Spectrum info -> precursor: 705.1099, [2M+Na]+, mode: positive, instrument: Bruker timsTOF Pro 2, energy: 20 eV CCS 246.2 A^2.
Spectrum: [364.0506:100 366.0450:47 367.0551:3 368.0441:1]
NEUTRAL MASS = 341.0601
FORMULA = C14H16ClN3O3S
